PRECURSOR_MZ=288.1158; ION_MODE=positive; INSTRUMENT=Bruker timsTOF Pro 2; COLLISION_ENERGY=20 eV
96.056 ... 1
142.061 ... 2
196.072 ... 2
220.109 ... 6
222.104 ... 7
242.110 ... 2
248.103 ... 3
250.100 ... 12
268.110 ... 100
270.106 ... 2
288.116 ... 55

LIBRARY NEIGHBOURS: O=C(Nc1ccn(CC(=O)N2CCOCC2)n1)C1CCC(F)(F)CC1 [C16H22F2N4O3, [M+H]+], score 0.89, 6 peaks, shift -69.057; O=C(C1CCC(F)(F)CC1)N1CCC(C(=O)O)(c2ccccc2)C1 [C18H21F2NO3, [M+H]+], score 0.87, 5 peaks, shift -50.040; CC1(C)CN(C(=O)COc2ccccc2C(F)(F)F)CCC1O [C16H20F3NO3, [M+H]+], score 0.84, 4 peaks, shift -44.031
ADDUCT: [M+H]+
CANDIDATE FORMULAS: C12H15F2N3O3 (+1.3 ppm), C9H20Cl2FN5 (+1.9 ppm), C9H16F3N3O4 (-2.7 ppm), C11H20ClF2NO3 (-5.1 ppm), C8H22N3O4PS (+5.8 ppm); 29 CHNOPSFCl formulas within 10 ppm
FORMULA: C12H15F2N3O3
PRECURSOR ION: C12H16F2N3O3+
FRAGMENTS: 268.110 C12H15FN3O3+, 248.103 C12H14N3O3+, 222.104 C11H13FN3O+
SMILES: O=C(O)Cn1ccc(NC(=O)C2CCC(F)(F)CC2)n1
NAME: 2-[3-(4,4-difluorocyclohexaneamido)-1H-pyrazol-1-yl]acetic acid
